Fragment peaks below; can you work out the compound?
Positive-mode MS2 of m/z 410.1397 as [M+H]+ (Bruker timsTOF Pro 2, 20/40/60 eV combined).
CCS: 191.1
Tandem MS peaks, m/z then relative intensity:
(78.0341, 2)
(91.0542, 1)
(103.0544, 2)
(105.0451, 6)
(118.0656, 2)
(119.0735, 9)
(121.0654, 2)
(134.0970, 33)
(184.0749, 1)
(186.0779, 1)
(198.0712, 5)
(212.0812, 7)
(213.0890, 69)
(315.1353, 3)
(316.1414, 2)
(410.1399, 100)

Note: [M+H]+ assumed; M = 410.1397 - 1.0073 = 409.1324 Da.
Of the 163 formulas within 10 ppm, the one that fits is C19H19N7O2S (+0.8 ppm, RDBE 14).
Annotated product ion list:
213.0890 C10H9N6+, loss of C9H11NO2S
119.0735 C8H9N+, loss of C11H11N6O2S
Each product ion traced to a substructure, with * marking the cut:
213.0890 *Nc1ccc2nnc(-c3ccccn3)n2n1
119.0735 *NC(C)c1ccc(*)cc1
Note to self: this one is CNS(=O)(=O)c1ccc(C(C)Nc2ccc3nnc(-c4ccccn4)n3n2)cc1, C19H19N7O2S.
